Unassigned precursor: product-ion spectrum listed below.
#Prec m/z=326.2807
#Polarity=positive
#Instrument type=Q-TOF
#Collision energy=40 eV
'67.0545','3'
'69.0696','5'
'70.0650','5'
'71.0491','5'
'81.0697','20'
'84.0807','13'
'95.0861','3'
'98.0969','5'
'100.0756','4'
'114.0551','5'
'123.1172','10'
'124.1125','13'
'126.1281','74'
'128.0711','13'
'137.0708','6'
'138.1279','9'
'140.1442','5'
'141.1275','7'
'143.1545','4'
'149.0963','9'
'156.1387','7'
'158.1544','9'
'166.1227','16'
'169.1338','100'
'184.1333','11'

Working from [M+H]+: M = 326.2807 - 1.0073 = 325.2734 Da.
Mass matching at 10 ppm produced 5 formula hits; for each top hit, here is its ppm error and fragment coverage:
C18H35N3O2 +1.5 ppm, 96%
C11H32FN9O +6.3 ppm, 4%
C14H31N9 +9.8 ppm, 47%
Note: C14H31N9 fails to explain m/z 128.0711, but C18H35N3O2 accounts for it as C6H10NO2+.
Of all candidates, C18H35N3O2 explains the product ions best (+1.5 ppm, RDBE 3).
Diagnostic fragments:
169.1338 C9H17N2O+, loss of C9H19NO
166.1227 C10H16NO+, loss of C8H20N2O
128.0711 C6H10NO2+, loss of C12H26N2
126.1281 C8H16N+, loss of C10H20N2O2
124.1125 C8H14N+, loss of C10H22N2O2
84.0807 C5H10N+, loss of C13H26N2O2; tetrahydropyridinium (piperidine type)
81.0697 C6H9+, loss of C12H27N3O2
It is 2-(hydroxymethyl)-2-(2-methylpropyl)-N-(1-propylpiperidin-4-yl)pyrrolidine-1-carboxamide, C18H35N3O2; SMILES string CCCN1CCC(NC(=O)N2CCCC2(CO)CC(C)C)CC1.
